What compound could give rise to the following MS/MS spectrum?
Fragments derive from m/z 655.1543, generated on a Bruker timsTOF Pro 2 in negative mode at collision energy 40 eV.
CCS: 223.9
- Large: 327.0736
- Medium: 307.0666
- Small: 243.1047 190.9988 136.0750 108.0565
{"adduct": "[2M-H]-", "neutral_mass": "328.0806", "precursor_ion": "C26H27F4N8O4S2-", "formula": "C13H14F2N4O2S", "rdbe": "8", "groups": "sulfonamide; benzene ring; pyrrolidine; aryl fluoride", "smiles": "Cc1cc(F)c(S(=O)(=O)N2CCC(c3nnc[nH]3)C2)cc1F", "name": "3-[1-(2,5-difluoro-4-methylbenzenesulfonyl)pyrrolidin-3-yl]-4H-1,2,4-triazole"}
